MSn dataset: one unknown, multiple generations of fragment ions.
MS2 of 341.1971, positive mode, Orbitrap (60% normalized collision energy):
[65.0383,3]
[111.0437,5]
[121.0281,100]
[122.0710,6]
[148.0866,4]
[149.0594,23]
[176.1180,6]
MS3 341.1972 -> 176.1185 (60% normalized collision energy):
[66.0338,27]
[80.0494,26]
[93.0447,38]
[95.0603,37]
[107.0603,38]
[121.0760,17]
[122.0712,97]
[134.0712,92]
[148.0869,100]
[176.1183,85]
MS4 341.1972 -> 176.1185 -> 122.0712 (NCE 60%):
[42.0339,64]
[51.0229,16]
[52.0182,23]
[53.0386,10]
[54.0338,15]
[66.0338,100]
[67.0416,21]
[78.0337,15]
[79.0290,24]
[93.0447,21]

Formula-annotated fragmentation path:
C19H25N4O2+ -(C9H11NO2)-> C10H14N3+ -(C4H6)-> C6H8N3+
{"adduct": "[M+H]+", "formula": "C19H24N4O2", "smiles": "CCOc1ccc(C(=O)NC2CCCN(c3ccc(C)nn3)C2)cc1"}
